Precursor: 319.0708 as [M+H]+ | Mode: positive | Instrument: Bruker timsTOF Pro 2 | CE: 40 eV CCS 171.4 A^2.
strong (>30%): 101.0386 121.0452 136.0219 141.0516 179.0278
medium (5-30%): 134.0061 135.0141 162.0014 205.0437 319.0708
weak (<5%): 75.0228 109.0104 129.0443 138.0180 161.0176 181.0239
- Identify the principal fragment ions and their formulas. 179.0278 C8H7N2OS+, 141.0516 C8H7F2+, 136.0219 C7H6NS+
- Which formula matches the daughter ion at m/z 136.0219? C7H6NS+
- So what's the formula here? C16H12F2N2OS
- Contained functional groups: amide, benzene ring, thiazole, aryl fluoride
- Inferred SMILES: CC(NC(=O)c1ccc2ncsc2c1)c1c(F)cccc1F
- Identity: N-[1-(2,6-difluorophenyl)ethyl]-1,3-benzothiazole-6-carboxamide
